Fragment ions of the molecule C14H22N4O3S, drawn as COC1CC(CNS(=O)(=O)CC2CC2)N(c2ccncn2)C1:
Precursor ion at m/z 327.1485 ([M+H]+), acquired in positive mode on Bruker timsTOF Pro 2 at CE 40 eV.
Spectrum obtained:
121.064=100 / 209.141=94 / 179.106=72 / 149.095=62 / 192.114=50 / 120.056=39 / 108.056=28 / 160.088=28 / 327.149=22 / 263.187=19 / 255.092=17 / 148.088=15 / 177.114=14 / 152.083=11 / 178.098=9 / 207.125=7 / 137.059=7 / 134.072=6 / 96.056=6 / 80.038=5
CCS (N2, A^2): 170.6
